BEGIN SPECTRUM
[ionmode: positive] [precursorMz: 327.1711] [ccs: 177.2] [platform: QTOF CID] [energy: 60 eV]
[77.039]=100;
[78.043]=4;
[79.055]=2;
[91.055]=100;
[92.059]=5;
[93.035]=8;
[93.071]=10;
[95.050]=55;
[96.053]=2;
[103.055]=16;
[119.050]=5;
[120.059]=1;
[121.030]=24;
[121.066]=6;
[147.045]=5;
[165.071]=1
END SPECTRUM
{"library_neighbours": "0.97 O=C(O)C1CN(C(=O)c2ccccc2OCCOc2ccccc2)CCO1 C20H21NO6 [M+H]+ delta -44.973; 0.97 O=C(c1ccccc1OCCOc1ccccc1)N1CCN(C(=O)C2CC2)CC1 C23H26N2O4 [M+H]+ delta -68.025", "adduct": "[M+H]+", "neutral_mass": "326.1630", "candidate_formulas": "C12H22N8OS (+0.3 ppm), C19H22N2O3 (+2.4 ppm), C16H26N2O3S (-7.9 ppm); 40 CHNOPSFCl formulas within 10 ppm", "formula": "C19H22N2O3", "diagnostic_ions": "77.039 = phenyl", "smiles": "NC1CCN(C(=O)c2ccccc2OCCOc2ccccc2)C1"}
